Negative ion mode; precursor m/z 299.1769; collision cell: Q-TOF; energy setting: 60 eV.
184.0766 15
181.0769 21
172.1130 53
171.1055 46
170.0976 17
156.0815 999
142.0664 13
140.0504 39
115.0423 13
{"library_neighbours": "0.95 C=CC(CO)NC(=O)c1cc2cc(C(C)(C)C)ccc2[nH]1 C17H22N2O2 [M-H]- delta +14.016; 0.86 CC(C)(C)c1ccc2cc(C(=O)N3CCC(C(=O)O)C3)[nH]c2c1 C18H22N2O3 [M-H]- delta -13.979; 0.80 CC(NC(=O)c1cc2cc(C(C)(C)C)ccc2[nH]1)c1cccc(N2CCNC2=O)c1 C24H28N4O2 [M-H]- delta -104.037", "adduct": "[M-H]-", "formula": "C18H24N2O2", "fragments": "172.1130 C12H14N-; 171.1055 C12H13N-; 156.0815 C11H10N-", "rdbe": "8", "smiles": "CC(O)C1(NC(=O)c2cc3cc(C(C)(C)C)ccc3[nH]2)CC1", "name": "5-tert-butyl-N-[1-(1-hydroxyethyl)cyclopropyl]-1H-indole-2-carboxamide"}
